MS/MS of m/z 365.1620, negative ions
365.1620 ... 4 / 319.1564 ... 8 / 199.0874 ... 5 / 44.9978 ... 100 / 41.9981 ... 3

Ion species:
[M+HCOO]-
Which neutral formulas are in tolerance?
C19H20N4O (+0.3 ppm), C9H18F2N10O (+1.5 ppm), C8H23ClF2N8O (-4.2 ppm), C14H20F4N4 (+4.3 ppm); 14 CHNOPSFCl formulas within 5 ppm
So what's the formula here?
C19H20N4O
Annotate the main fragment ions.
319.1564 C19H19N4O-; 199.0874 C12H11N2O-
Connectivity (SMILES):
c1cc2n(n1)CCC(NC(=O)NCc1cccc3ccccc13)C2
MS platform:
Orbitrap ID-X
Energy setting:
NCE 15/20/60 merged
